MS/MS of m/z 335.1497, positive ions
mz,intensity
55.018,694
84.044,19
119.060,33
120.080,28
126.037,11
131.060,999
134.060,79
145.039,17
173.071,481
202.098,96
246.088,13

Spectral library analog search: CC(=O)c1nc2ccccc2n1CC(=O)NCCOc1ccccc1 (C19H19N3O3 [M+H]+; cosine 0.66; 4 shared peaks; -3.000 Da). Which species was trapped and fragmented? [M+H]+. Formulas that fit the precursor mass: C9H24F2N6OS2 (+0.9 ppm), C19H18N4O2 (-1.7 ppm), C11H20ClFN8O (-2.5 ppm), C12H18N10S (-3.7 ppm), C14H21F3N4S (-4.4 ppm); 28 CHNOPSFCl formulas within 5 ppm. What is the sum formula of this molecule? C19H18N4O2. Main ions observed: 173.071 C10H9N2O+; 131.060 C8H7N2+; 55.018 C3H3O+. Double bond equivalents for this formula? 13. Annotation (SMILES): Cc1ccccc1NC(=O)N1CC(c2nc(-c3ccccc3)no2)C1. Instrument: Orbitrap ID-X. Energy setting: NCE 30%.
